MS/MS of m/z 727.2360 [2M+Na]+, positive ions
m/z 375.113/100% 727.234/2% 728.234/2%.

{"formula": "C20H17FN2O3", "instrument": "Bruker timsTOF Pro 2", "collision_energy": "20 eV", "ccs": "275.7"}
